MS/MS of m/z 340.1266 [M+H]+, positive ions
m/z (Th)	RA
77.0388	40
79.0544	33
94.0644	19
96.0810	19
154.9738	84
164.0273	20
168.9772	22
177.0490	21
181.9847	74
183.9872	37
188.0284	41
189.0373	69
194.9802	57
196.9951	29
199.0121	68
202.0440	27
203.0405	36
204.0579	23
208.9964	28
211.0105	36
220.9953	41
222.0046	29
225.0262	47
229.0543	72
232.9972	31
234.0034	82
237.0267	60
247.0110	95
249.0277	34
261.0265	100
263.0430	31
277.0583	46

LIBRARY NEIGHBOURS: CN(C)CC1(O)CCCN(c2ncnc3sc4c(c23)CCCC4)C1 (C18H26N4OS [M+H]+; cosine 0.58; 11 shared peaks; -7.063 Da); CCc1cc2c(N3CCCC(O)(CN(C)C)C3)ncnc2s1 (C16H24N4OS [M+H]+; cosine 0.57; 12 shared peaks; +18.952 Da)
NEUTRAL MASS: 339.1188
CANDIDATE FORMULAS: C14H21N5OS2 (+1.7 ppm), C11H22FN5O2S2 (-1.7 ppm), C13H25NO5S2 (+5.6 ppm); 63 CHNOPSFCl formulas within 10 ppm
FORMULA: C14H21N5OS2
SMILES: CSc1nc2ncnc(N3CCCC(O)(CN(C)C)C3)c2s1
INSTRUMENT: Bruker timsTOF Pro 2
COLLISION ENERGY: 60 eV
CCS: 175.1
